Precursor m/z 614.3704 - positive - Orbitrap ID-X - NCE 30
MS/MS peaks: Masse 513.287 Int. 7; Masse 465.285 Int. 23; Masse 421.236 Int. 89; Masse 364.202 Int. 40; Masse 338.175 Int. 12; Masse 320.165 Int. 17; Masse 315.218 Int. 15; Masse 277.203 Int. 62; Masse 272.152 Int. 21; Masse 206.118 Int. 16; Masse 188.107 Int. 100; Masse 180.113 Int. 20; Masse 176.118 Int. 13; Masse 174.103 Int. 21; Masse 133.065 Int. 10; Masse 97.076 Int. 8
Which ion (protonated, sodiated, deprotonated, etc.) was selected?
[M+H]+
Neutral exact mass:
613.3628
Formulas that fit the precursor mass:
C27H49FN9O4P (+0.3 ppm), C36H47N5O4 (+0.5 ppm), C23H52ClF4N9OS (-1.5 ppm), C31H47F4N5O3 (+2.6 ppm), C28H51F4N5O3S (-2.9 ppm); 120 CHNOPSFCl formulas within 5 ppm
Which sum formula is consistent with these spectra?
C36H47N5O4
Interpreted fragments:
465.285 C27H37N4O3+, 364.202 C22H26N3O2+, 277.203 C15H25N4O+, 188.107 C12H14NO+, 174.103 C10H12N3+
Which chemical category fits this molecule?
Organic acids and derivatives > Carboxylic acids and derivatives > Amino acids, peptides, and analogues
Chemical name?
indinavir
Inferred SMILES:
CC(C)(C)NC(=O)C1CN(Cc2cccnc2)CCN1CC(O)CC(Cc1ccccc1)C(=O)NC1c2ccccc2CC1O
